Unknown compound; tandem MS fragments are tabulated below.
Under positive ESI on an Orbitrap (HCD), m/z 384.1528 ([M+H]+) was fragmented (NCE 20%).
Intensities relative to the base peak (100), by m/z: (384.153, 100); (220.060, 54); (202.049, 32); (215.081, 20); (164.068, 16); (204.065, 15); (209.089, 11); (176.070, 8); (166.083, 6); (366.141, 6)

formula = C18H20F3N3O3
rdbe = 9
groups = amide, methoxy, tertiary amine, benzene ring, pyrrolidine, trifluoromethyl
smiles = COc1ccc(-c2ocnc2C(=O)NCC2CCN(CC(F)(F)F)C2)cc1
name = 5-(4-methoxyphenyl)-N-{[1-(2,2,2-trifluoroethyl)pyrrolidin-3-yl]methyl}-1,3-oxazole-4-carboxamide
